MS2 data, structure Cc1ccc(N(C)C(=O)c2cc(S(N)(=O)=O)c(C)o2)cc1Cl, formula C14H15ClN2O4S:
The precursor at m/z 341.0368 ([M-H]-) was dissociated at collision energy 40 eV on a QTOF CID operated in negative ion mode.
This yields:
+++ (above 30% of base peak) | 79.9822 [H2NO2S-]
++ (5-30%) | 61.9717 [NOS-] 77.9660 [NO2S-] 107.0145 [C6H3O2-] 154.0425 [C8H9ClN-] 205.0422
+ (below 5%) | 63.9635 [O2S-]
